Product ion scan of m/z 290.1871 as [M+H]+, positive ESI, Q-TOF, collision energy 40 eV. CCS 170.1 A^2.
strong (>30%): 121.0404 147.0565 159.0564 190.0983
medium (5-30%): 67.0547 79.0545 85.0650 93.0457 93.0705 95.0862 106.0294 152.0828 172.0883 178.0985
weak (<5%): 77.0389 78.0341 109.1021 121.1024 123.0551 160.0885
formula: C16H23N3O2
smiles: CNC(=O)c1cccnc1NC1CCOC2(CCCC2)C1
